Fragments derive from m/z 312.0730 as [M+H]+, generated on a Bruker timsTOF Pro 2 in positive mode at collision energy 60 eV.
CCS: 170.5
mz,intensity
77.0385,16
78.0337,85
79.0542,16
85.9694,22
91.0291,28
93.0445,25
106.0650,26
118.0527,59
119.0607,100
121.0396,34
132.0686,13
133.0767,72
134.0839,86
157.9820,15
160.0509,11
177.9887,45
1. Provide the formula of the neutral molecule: C12H11F2N5OS
2. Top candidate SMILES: n1nc(NC(=O)c2ccc(NC3CC3)nc2)sc1C(F)F
